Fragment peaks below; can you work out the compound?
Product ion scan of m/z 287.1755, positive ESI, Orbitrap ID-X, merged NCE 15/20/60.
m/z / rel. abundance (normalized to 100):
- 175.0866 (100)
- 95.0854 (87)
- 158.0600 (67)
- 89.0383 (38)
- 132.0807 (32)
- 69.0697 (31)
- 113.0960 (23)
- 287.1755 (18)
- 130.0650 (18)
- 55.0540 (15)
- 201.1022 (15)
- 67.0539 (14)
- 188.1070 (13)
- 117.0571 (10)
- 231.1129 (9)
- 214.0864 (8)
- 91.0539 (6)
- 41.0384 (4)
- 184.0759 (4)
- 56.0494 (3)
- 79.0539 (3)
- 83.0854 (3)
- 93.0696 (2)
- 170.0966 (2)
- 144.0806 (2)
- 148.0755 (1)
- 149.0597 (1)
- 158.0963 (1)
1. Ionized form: [M+H]+
2. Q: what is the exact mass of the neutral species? 286.1681
3. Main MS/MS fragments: 175.0866 C10H11N2O+, 158.0600 C10H8NO+, 132.0807 C9H10N+, 95.0854 C7H11+, 69.0697 C5H9+
4. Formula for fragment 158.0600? C10H8NO+
5. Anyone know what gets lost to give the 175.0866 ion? C7H12O
6. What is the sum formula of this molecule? C17H22N2O2
7. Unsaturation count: 8
8. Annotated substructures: amide, benzene ring, indole
9. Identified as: N-(2,2-dimethyltetrahydro-2H-pyran-4-yl)-1-methyl-1H-indole-2-carboxamide
10. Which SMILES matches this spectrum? Cn1c(C(=O)NC2CCOC(C)(C)C2)cc2ccccc21
